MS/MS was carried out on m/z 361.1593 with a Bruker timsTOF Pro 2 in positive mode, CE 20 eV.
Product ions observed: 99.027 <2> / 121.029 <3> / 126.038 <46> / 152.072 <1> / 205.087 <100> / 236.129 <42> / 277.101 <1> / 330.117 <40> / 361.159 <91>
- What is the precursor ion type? [M+H]+
- Formula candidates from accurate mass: C27H20O (+1.7 ppm), C13H23F3N2O6 (+3.3 ppm), C19H24N2O3S (+3.5 ppm), C13H27Cl2FN4O2 (+7.0 ppm), C9H26ClN8O3P (-9.4 ppm); 84 CHNOPSFCl formulas within 10 ppm
- Top-ranked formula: C19H24N2O3S
- What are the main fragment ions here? 330.117 C18H20NO3S+; 236.129 C13H18NO3+; 205.087 C12H13O3+; 126.038 C6H8NS+
- Functional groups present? amide; benzene ring; thiazole
- Name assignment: N-[(5-ethyl-1,3-thiazol-2-yl)methyl]-N-methyl-3-[(oxolan-2-yl)methoxy]benzamide
- Compound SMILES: C1CCOC1COc1cccc(C(=O)N(C)Cc2ncc(CC)s2)c1
